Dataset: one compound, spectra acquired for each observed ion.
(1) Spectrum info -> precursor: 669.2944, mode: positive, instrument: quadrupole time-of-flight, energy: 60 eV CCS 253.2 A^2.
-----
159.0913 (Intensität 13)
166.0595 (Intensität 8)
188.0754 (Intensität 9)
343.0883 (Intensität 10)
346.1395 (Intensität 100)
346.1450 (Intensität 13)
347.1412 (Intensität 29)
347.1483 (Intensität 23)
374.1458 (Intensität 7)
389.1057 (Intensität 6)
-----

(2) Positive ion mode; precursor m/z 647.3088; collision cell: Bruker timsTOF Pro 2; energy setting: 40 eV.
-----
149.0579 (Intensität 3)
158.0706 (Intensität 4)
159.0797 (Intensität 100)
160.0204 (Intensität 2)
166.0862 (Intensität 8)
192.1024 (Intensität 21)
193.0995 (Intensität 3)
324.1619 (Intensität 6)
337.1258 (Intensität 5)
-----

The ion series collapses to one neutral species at 323.1526 from 669.2944 as [2M+Na]+, 323.1508 from 647.3088 as [2M+H]+.
Formula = C20H21NO3
Fragments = from the [2M+Na]+ precursor, 346.1395 C20H21NNaO3+
Smiles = COc1cccc(CC(=O)NC(C)c2oc3ccccc3c2C)c1
